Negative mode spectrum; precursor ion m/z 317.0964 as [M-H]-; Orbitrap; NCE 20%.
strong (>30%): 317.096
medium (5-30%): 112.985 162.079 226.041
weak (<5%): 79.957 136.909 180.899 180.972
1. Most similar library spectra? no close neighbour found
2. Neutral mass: 318.1038
3. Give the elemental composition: C16H18N2O3S
4. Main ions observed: 226.041 C9H10N2O3S-, 162.079 C9H10N2O-, 79.957 O3S-
5. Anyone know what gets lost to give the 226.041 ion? C7H7
6. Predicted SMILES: CNC(=O)Cc1ccc(NS(=O)(=O)Cc2ccccc2)cc1
